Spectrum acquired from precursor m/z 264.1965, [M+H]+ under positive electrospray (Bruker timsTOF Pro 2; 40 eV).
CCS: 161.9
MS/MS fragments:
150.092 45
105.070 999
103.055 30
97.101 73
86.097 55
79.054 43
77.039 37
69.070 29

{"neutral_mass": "263.1885", "precursor_ion": "C16H26NO2+", "fragments": "150.092 C9H12NO+; 105.070 C8H9+; 97.101 C7H13+; 86.097 C5H12N+; 79.054 C6H7+", "diagnostic_ions": "77.039 = phenyl", "formula": "C16H25NO2", "rdbe": "5", "groups": "amide, alcohol, benzene ring", "smiles": "c1(CC(=O)NC(CCO)C(C)(C)C)ccc(C)cc1"}
